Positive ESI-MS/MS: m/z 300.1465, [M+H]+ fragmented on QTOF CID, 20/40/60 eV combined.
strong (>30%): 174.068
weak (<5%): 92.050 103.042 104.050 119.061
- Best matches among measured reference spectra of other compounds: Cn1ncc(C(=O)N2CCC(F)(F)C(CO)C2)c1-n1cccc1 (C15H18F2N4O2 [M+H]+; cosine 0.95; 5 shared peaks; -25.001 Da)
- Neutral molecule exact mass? 299.1382
- Candidate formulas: C15H17N5O2 (+3.3 ppm), C7H22ClN9S (-5.1 ppm), C12H21N5O2S (-7.9 ppm), C10H15F2N9 (-8.8 ppm); 25 CHNOPSFCl formulas within 10 ppm
- What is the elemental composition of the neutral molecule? C15H17N5O2
- Structure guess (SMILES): Cc1cc(CN(C)C(=O)c2cnn(C)c2-n2cccc2)no1
- Known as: N,1-dimethyl-N-[(5-methyl-1,2-oxazol-3-yl)methyl]-5-(1H-pyrrol-1-yl)-1H-pyrazole-4-carboxamide
